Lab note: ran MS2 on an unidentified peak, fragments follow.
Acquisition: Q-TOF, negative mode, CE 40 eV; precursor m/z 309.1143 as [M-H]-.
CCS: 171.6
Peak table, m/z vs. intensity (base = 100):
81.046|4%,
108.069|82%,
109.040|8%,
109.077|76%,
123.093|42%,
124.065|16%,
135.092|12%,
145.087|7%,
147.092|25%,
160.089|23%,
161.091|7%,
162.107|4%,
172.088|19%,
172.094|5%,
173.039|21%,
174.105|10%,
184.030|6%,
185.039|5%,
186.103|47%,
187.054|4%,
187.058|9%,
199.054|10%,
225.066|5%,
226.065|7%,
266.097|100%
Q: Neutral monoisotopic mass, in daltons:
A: 310.1212
Q: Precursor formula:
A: C12H17N6O2S-
Q: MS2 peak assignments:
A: 199.054 C8H11N2O2S-, 187.054 C7H11N2O2S-, 185.039 C7H9N2O2S-, 173.039 C6H9N2O2S-, 123.093 C7H11N2-, 109.077 C6H9N2-, 108.069 C6H8N2-, 81.046 C4H5N2-
Q: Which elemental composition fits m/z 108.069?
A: C6H8N2-
Q: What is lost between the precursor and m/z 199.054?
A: C4H6N4
Q: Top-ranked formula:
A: C12H18N6O2S
Q: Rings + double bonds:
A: 7
Q: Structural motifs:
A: imidazole
Q: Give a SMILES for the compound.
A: CC(C)c1cnc(S(=O)(=O)Cc2nnnn2C2CC2)n1C
